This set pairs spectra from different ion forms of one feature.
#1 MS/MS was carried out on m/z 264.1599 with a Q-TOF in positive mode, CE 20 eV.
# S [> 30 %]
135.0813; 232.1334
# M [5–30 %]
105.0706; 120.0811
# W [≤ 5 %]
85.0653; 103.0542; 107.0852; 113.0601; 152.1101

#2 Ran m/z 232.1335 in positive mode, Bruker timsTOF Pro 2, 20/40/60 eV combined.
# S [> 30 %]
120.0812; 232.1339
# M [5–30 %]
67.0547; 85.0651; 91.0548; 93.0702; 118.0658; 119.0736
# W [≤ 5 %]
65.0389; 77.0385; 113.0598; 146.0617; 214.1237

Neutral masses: 263.1526 from 264.1599 as [M+H]+, 263.1524 from 232.1335 as [M+H-CH3OH]+.
Question: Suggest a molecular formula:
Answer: C15H21NO3
Question: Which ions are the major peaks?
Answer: from the [M+H]+ precursor, 232.1334 C14H18NO2+; 135.0813 C9H11O+; 120.0811 C8H10N+; 105.0706 C8H9+
Question: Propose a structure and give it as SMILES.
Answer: COCc1ccc(CNC(=O)C2CCOCC2)cc1
